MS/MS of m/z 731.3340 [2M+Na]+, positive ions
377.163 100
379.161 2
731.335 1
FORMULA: C16H26N4O3S
PRECURSOR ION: C32H52N8NaO6S2+
INSTRUMENT: Bruker timsTOF Pro 2
COLLISION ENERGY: 20 eV
CCS: 275.5
